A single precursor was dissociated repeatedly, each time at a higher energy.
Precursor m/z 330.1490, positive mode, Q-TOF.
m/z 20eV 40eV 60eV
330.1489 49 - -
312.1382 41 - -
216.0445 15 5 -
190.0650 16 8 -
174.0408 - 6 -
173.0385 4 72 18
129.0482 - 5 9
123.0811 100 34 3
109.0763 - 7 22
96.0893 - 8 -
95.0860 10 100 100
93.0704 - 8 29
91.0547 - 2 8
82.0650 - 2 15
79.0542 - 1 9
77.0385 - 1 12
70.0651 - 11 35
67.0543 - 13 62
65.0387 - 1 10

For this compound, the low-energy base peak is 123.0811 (C8H11O+) and the high-energy base peak is 95.0860 (C7H11+).
ADDUCT: [M+H]+
FRAGMENTS: 312.1382 C14H22N3O3S+, 216.0445 C7H10N3O3S+, 123.0811 C8H11O+, 109.0763 C6H9N2+, 95.0860 C7H11+, 93.0704 C7H9+, 82.0650 C5H8N+, 77.0385 C6H5+
FORMULA: C14H23N3O4S
SMILES: C1CCCCC(NS(=O)(=O)c2c[nH]c(C(C)C)n2)C1C(=O)O
NAME: rac-(1R,2S)-2-[2-(propan-2-yl)-1H-imidazole-4-sulfonamido]cycloheptane-1-carboxylic acid
